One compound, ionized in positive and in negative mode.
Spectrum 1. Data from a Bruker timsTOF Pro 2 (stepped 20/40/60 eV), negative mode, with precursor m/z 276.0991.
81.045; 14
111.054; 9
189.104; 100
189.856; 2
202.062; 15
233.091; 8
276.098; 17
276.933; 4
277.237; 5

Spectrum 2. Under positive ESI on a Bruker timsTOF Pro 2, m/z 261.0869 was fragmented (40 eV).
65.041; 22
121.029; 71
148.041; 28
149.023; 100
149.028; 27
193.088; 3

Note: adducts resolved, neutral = 277.1064 from 276.0991 as [M-H]-; 277.1062 from 261.0869 as [M+H-NH3]+.
Formula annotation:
C13H15N3O4
Product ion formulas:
from the [M-H]- precursor, 233.091 C12H13N2O3-; 202.062 C10H8N3O2-; 189.104 C11H13N2O-; 111.054 C5H7N2O-; 81.045 C4H5N2-
Which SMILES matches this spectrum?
NC(=O)N1CCC(NC(=O)c2cccc(C(=O)O)c2)C1
What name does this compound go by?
3-[(1-carbamoylpyrrolidin-3-yl)carbamoyl]benzoic acid
